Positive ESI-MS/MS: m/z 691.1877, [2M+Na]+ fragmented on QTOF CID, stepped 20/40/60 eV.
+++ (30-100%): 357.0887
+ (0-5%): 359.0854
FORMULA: C16H18N2O4S
